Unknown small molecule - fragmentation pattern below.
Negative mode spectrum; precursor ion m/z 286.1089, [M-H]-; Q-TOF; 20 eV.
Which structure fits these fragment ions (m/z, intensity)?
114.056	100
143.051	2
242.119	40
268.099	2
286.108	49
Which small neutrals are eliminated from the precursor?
CO2 (carbon dioxide) to 242.119
Best-fit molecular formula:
C16H17NO4
Report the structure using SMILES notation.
O=C(O)C1CCCN1C(=O)CCc1cc2ccccc2o1
